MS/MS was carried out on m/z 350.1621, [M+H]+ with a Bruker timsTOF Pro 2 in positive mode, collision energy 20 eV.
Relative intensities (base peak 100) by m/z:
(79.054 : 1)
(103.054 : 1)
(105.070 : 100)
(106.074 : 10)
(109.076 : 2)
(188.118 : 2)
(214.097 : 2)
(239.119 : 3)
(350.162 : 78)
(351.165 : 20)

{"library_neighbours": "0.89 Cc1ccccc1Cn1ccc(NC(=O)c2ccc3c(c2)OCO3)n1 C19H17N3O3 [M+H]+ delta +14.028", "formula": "C19H19N5O2", "fragments": "105.070 C8H9+", "smiles": "Cc1cccc(Cn2nccc2NC(=O)C(=O)NCc2cccnc2)c1", "name": "N-{1-[(3-methylphenyl)methyl]-1H-pyrazol-5-yl}-N'-[(pyridin-3-yl)methyl]ethanediamide"}
